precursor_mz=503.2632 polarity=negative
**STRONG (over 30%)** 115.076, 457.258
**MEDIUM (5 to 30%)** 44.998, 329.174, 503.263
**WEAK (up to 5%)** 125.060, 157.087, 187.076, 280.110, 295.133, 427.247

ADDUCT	[M+HCOO]-
CANDIDATE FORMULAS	C18H37F3N6O2S (-0.2 ppm), C18H35ClN10O2 (+3.7 ppm), C27H38O6 (-4.0 ppm), C23H34F4N4O (-4.1 ppm), C19H40ClFN4O5 (-4.6 ppm); 56 CHNOPSFCl formulas within 5 ppm
FORMULA	C27H38O6
RDBE	9
CLASS	Steroids and steroid derivatives / Pregnane steroids
SMILES	CC(C)(C)CC(=O)OCC(=O)C1(O)CCC2C3CCC4=CC(=O)C=CC4(C)C3C(O)CC21C
NAME	prednisolone tebutate
INSTRUMENT	Orbitrap ID-X, MSn scans merged into one pseudo-MS2
COLLISION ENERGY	merged NCE 15/20/40/60
